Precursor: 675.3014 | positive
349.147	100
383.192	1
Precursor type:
[2M+Na]+
MolecularFormula:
C18H22N4S
MS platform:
Bruker timsTOF Pro 2
Collision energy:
40 eV
CCS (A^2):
255.8
